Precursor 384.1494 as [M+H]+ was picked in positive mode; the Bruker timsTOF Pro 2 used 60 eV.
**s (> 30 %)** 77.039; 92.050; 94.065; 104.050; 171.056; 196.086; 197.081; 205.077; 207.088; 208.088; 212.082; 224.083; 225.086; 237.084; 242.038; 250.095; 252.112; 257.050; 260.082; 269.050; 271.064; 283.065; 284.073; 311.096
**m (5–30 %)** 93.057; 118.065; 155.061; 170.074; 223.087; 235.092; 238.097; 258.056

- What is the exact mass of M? 383.1416
- Candidate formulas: C19H21N5O2S (+1.4 ppm), C11H19F6N5O3 (+7.6 ppm), C24H21N3S (-9.1 ppm); 101 CHNOPSFCl formulas within 10 ppm
- Candidate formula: C19H21N5O2S
- Assigned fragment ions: 311.096 C16H15N4OS+, 283.065 C14H11N4OS+, 271.064 C13H11N4OS+, 269.050 C13H9N4OS+, 260.082 C16H10N3O+, 257.050 C12H9N4OS+, 197.081 C11H9N4+, 77.039 C6H5+
- In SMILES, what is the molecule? O=C(CSc1nc2nn(-c3ccccc3)c(=O)c-2c2n1CCCCC2)NC
